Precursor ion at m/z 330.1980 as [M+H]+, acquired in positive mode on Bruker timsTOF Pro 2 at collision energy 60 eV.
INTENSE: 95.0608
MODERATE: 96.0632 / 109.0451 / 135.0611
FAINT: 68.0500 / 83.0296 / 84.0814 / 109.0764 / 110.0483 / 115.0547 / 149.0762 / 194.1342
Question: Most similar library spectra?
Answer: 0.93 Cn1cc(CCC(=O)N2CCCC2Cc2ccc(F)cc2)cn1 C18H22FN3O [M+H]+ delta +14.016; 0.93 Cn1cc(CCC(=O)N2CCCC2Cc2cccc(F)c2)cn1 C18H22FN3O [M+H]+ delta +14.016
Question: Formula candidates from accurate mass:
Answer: C19H24FN3O (+1.2 ppm), C11H28FN5O3S (+3.1 ppm), C17H29FNO2P (-3.9 ppm), C18H29ClFNO (-4.4 ppm), C11H25F2N5O4 (+9.9 ppm); 24 CHNOPSFCl formulas within 10 ppm
Question: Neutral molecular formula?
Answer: C19H24FN3O
Question: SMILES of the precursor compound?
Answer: Cn1cc(CCC(=O)N2CCC(Cc3cccc(F)c3)CC2)cn1
Question: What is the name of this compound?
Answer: 1-{4-[(3-fluorophenyl)methyl]piperidin-1-yl}-3-(1-methyl-1H-pyrazol-4-yl)propan-1-one
